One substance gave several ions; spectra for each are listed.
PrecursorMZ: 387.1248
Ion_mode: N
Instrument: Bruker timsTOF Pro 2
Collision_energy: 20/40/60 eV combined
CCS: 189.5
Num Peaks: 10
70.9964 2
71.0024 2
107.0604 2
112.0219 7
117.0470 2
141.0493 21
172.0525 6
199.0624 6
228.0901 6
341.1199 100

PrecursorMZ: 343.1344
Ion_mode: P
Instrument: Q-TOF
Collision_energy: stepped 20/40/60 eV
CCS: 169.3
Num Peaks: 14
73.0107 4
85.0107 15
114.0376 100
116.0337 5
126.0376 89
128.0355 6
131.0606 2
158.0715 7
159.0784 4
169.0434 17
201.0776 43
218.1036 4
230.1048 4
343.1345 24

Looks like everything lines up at 342.1266 from 387.1248 as [M+HCOO]-; 342.1271 from 343.1344 as [M+H]+ neutral.
FORMULA: C16H18N6OS
FRAGMENTS: from the [M+HCOO]- precursor, 341.1199 C16H17N6OS-, 228.0901 C11H10N5O-, 199.0624 C10H7N4O-, 141.0493 C6H9N2S-, 112.0219 C5H6NS-
SMILES: Cc1nc(C)c(CNC(=O)NCc2cccc(-n3cncn3)c2)s1
